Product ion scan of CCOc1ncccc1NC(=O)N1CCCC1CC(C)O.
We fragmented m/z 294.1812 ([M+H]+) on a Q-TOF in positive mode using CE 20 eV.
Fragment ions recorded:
  130.124 100.0
  165.067 73.6
  114.056 57.7
  139.087 55.4
  137.036 36.8
  276.171 25.3
  294.182 23.7
  138.092 23.7
  156.103 17.2
  112.113 9.9
  111.056 9.4
  70.066 8.3
  95.086 5.5
  234.125 4.1
